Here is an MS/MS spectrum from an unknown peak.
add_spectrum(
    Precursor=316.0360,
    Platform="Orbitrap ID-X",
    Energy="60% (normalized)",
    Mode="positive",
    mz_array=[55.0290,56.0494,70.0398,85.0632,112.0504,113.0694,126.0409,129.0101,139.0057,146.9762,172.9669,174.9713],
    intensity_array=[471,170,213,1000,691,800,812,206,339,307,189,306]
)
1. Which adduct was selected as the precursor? [M+H]+
2. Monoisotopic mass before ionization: 315.0290
3. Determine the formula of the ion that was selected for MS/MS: C11H12Cl2N5O2+
4. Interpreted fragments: 146.9762 C6H5Cl2+; 126.0409 C3H4N5O+; 113.0694 C3H7N5+
5. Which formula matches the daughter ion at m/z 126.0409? C3H4N5O+
6. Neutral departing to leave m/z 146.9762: C5H7N5O2
7. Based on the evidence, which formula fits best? C11H11Cl2N5O2
8. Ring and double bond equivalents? 8
9. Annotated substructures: amide; benzene ring; aryl chloride
10. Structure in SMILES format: n1nc(NC(=O)COc2ccc(Cl)cc2Cl)nn1CC
11. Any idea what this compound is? 2-(2,4-dichlorophenoxy)-N-(2-ethyl-2H-tetrazol-5-yl)acetamide
